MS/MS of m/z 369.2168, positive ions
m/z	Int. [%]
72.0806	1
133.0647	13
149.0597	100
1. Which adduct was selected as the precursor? [M+H]+
2. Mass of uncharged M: 368.2100
3. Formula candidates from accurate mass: C20H30F2N2S (-0.7 ppm), C22H28N2O3 (-1.3 ppm), C14H30ClFN6O2 (-2.1 ppm), C17H28F4N2O2 (+2.3 ppm); 21 CHNOPSFCl formulas within 5 ppm
4. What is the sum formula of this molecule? C22H28N2O3
5. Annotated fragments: 149.0597 C9H9O2+; 133.0647 C9H9O+
6. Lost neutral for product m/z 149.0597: C13H20N2O
7. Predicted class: Benzoic acids and derivatives
8. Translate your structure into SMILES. COc1cccc(C(=O)NN(C(=O)c2cc(C)cc(C)c2)C(C)(C)C)c1C
9. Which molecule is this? Methoxyfenozide
10. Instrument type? Orbitrap ID-X
11. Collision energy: 20% (normalized)
